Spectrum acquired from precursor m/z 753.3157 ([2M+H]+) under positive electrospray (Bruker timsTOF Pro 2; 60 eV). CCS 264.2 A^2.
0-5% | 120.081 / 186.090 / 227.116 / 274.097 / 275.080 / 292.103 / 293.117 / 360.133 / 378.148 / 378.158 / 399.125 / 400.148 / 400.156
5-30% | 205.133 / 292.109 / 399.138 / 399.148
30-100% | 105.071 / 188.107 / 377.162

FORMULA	C21H20N4O3
FRAGMENTS	377.162 C21H21N4O3+; 188.107 C12H14NO+; 105.071 C8H9+
GROUPS	amide; lactam; benzene ring
SMILES	O=c1c(C(=O)NCc2cccc(CN3CCCC3=O)c2)n[nH]c2ccccc12
